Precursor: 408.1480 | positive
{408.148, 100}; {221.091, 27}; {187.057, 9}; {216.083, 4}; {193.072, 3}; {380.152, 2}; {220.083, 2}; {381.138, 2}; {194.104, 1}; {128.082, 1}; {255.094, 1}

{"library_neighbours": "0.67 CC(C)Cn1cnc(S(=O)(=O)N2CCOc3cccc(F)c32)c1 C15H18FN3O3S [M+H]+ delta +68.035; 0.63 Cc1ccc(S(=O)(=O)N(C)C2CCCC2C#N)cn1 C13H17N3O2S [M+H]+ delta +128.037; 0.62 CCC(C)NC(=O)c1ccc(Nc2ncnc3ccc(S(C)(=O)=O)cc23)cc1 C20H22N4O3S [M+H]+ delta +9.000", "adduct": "[M+H]+", "neutral_mass": "407.1405", "formula": "C18H19F2N5O4", "smiles": "COc1cc(OC)c(F)c(COc2cnc(Nc3cnn(CCO)c3)nc2)c1F", "instrument": "Orbitrap ID-X", "collision_energy": "20% (normalized)"}
